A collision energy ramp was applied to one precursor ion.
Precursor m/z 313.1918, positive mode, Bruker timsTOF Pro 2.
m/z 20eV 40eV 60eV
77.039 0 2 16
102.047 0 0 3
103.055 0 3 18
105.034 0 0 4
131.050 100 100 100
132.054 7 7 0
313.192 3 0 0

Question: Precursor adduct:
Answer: [M+H]+
Question: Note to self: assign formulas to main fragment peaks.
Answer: 131.050 C9H7O+, 103.055 C8H7+, 77.039 C6H5+
Question: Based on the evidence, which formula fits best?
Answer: C19H24N2O2
Question: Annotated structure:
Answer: CC1CN(C(=O)C2CC2)CCC1NCc1cc2ccccc2o1
Question: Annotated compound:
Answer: N-[(1-benzofuran-2-yl)methyl]-1-cyclopropanecarbonyl-3-methylpiperidin-4-amine
